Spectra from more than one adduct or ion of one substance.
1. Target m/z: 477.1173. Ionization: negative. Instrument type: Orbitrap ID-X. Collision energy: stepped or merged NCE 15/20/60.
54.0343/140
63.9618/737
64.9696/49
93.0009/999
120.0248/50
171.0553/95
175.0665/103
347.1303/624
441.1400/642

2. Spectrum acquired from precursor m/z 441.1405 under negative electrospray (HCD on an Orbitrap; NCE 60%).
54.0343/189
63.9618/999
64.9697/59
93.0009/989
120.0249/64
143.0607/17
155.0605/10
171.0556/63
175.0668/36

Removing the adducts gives 442.1479 from 477.1173 as [M+Cl]-, 442.1478 from 441.1405 as [M-H]-.
Q: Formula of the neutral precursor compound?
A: C22H23FN4O3S
Q: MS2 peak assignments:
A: from the [M-H]- precursor, 93.0009 C2H5O2S-, 64.9697 HO2S-, 63.9618 O2S-, 54.0343 C3H4N-
Q: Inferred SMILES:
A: CCS(=O)(=O)N1CCCc2cc(NC(=O)c3cc(-c4ccc(F)cc4)nn3C)ccc21
